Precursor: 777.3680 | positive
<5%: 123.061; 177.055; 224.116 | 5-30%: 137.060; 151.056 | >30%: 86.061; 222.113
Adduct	[2M+H]+
Neutral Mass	388.1798
Formula	C21H25FN2O4
Fragments	222.113 C12H16NO3+; 137.060 C8H9O2+; 86.061 C4H8NO+
Smiles	CCNC(=O)COc1ccc(CNC2CCOc3ccc(F)cc32)cc1OC
Instrument	Bruker timsTOF Pro 2
Collision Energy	60 eV
Ccs	266.0
